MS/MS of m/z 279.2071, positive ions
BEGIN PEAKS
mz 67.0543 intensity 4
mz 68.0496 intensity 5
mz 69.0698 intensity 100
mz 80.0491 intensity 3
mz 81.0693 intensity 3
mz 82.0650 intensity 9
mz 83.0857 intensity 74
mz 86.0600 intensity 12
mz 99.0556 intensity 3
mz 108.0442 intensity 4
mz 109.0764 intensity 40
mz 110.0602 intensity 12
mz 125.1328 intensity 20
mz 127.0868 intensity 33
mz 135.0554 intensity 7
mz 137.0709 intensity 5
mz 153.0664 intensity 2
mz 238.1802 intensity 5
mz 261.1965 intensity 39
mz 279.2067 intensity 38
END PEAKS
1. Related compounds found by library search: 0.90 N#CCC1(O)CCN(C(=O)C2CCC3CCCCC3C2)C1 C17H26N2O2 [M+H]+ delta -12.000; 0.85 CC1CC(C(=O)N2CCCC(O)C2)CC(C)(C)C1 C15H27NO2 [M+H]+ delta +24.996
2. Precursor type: [M+H]+
3. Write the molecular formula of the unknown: C16H26N2O2
4. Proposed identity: 2-[3-hydroxy-1-(3,3,5-trimethylcyclohexanecarbonyl)pyrrolidin-3-yl]acetonitrile
5. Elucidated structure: CC1CC(C(=O)N2CCC(O)(CC#N)C2)CC(C)(C)C1
6. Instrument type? Bruker timsTOF Pro 2
7. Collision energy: 40 eV
8. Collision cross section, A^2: 171.7
